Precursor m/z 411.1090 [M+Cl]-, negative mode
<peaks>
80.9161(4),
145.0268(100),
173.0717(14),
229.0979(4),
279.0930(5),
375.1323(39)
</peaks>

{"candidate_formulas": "C20H19F3N2O2 (-0.7 ppm), C11H22F2N4O8 (-2.6 ppm), C12H27Cl2FN6S (+4.5 ppm); 54 CHNOPSFCl formulas within 5 ppm", "formula": "C20H19F3N2O2", "neutral_losses": "ClH (hydrogen chloride) to 375.1323", "smiles": "CCC(=O)N1CCCc2ccc(NC(=O)c3ccccc3C(F)(F)F)cc21", "instrument": "Orbitrap ID-X, MSn scans merged into one pseudo-MS2", "collision_energy": "NCE 15/20/40/60 merged"}
